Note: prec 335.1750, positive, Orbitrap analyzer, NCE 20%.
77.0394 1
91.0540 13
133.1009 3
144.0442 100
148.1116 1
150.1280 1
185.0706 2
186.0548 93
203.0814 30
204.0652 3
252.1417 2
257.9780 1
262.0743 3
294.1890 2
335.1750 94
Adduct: [M+H]+
Candidate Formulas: C21H22N2O2 (-1.2 ppm), C13H24ClFN6O (-2.1 ppm), C8H21F3N8O3 (-3.4 ppm), C9H25F2N6O3P (-5.0 ppm); 20 CHNOPSFCl formulas within 5 ppm
Formula: C21H22N2O2
Precursor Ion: C21H23N2O2+
Fragments: 203.0814 C11H11N2O2+; 186.0548 C11H8NO2+; 144.0442 C9H6NO+; 91.0540 C7H7+
Smiles: Cc1onc(-c2ccccc2)c1C(=O)NC(C)CCc1ccccc1
